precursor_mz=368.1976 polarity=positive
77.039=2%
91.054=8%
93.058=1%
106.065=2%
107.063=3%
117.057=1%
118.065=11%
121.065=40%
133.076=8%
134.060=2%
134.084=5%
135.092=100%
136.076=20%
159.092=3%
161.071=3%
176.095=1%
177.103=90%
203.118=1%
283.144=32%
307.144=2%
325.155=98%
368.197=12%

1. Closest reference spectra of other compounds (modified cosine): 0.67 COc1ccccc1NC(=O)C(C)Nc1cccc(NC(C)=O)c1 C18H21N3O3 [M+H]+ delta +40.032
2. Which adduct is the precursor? [M+H]+
3. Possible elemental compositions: C21H25N3O3 (+2.0 ppm), C15H26N7O2P (+4.8 ppm), C13H30ClN7OS (-4.9 ppm), C18H26F5NO (-8.5 ppm); 49 CHNOPSFCl formulas within 10 ppm
4. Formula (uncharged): C21H25N3O3
5. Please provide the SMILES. COc1cccc(CC(=O)N2CCc3ccc(NC(=O)CC(C)N)cc32)c1
6. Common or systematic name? 3-amino-N-{1-[2-(3-methoxyphenyl)acetyl]-2,3-dihydro-1H-indol-6-yl}butanamide
7. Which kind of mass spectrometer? Bruker timsTOF Pro 2
8. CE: stepped 20/40/60 eV
9. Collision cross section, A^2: 190.9
